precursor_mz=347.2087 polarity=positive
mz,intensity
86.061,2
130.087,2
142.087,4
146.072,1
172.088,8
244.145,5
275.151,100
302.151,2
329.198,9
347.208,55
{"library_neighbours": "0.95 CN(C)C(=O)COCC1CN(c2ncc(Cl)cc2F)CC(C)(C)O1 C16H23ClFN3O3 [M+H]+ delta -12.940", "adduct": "[M+H]+", "neutral_mass": "346.2005", "candidate_formulas": "C18H26N4O3 (+2.7 ppm), C16H28F2N4S (+3.3 ppm), C12H28F2N4O5 (-3.9 ppm), C18H34O2S2 (+4.0 ppm), C16H25F3N4O (+9.8 ppm); 27 CHNOPSFCl formulas within 10 ppm", "formula": "C18H26N4O3", "precursor_ion": "C18H27N4O3+", "fragments": "329.198 C18H25N4O2+; 275.151 C14H19N4O2+; 244.145 C14H18N3O+; 172.088 C10H10N3+; 142.087 C7H12NO2+", "neutral_losses": "H2O (water) to 329.198", "smiles": "Cc1ccnc(N2CC(COCC(=O)N(C)C)OC(C)(C)C2)c1C#N", "name": "2-{[4-(3-cyano-4-methylpyridin-2-yl)-6,6-dimethylmorpholin-2-yl]methoxy}-N,N-dimethylacetamide", "instrument": "Bruker timsTOF Pro 2", "collision_energy": "20 eV", "ccs": "182.0"}
